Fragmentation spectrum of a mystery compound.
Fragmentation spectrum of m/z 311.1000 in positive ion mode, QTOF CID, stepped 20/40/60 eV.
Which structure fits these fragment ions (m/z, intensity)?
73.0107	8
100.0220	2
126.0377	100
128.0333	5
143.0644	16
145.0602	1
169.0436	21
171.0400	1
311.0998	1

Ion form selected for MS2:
[M+H]+
Give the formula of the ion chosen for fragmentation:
C13H19N4OS2+
Exercise: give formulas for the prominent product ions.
169.0436 C7H9N2OS+, 143.0644 C6H11N2S+, 126.0377 C6H8NS+
What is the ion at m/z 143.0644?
C6H11N2S+
Neutral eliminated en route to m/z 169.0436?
C6H10N2S
Best-fit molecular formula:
C13H18N4OS2
Identify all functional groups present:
urea, thiazole
Give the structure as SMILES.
s1cc(C)nc1C(C)NC(=O)NC(C)c1nc(C)cs1
